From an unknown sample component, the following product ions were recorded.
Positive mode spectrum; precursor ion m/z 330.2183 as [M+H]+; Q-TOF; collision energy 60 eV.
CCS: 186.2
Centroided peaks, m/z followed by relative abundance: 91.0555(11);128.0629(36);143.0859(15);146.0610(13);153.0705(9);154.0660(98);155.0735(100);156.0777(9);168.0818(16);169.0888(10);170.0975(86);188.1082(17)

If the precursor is [M+H]+, then M = 330.2183 - 1.0073 = 329.2110 Da.
Accurate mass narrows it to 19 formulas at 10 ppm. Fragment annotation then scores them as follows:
C10H29FN7O2P +1.8 ppm, 63%
C19H27N3O2 +2.1 ppm, 100%
C9H25F2N9O2 +3.3 ppm, 60%
C14H25F2N7 -8.9 ppm, 43%
We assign C19H27N3O2, which fits the MS/MS peaks best (+2.1 ppm; RDBE = 8).
The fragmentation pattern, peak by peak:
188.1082 C12H14NO+, loss of C7H14N2O
170.0975 C12H12N+, loss of C7H16N2O2
168.0818 C12H10N+, loss of C7H18N2O2
155.0735 C11H9N+, loss of C8H19N2O2
154.0660 C11H8N+, loss of C8H20N2O2
143.0859 C11H11+, loss of C8H17N3O2
128.0629 C10H8+, loss of C9H20N3O2
Product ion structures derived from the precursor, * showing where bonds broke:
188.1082 *C(=O)c1cc(C)ccc1N1CCCC1
Match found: C19H27N3O2 / Cc1ccc(N2CCCC2)c(C(=O)NC2CCC(=O)NC2(C)C)c1
